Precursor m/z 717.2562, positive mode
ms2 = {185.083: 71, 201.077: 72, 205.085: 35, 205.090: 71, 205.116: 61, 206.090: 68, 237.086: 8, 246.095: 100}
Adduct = [2M+H]+
Formula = C18H16F2N4O2
Fragments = 201.077 C10H9N4O+
Smiles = Cc1nc(-c2cccc(NC(=O)Cc3ccccc3OC(F)F)c2)n[nH]1
Instrument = Bruker timsTOF Pro 2
Collision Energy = 60 eV
Ccs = 250.3
